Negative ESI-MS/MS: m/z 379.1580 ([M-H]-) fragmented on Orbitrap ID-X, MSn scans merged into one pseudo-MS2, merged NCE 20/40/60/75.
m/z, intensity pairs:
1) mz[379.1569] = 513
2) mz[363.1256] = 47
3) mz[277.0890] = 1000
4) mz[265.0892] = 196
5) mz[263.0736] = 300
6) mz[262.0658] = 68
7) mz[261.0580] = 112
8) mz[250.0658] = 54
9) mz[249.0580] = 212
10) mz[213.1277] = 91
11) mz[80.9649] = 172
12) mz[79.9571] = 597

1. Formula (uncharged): C20H28O5S
2. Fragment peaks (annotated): 277.0890 C15H17O3S-, 263.0736 C14H15O3S-, 79.9571 O3S-
3. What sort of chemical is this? Prenol lipids / Diterpenoids
4. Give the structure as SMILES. CC(C)c1cc2c(cc1S(=O)(=O)O)C1(C)CCCC(C)(C(=O)O)C1CC2
5. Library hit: Ecabet
